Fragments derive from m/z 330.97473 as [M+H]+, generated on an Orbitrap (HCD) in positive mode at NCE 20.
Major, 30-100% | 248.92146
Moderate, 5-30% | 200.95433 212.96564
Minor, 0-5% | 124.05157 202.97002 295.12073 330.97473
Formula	C11H11BrN2O3S
Smiles	COc1cc(S(=O)(=O)n2ccc(C)n2)ccc1Br
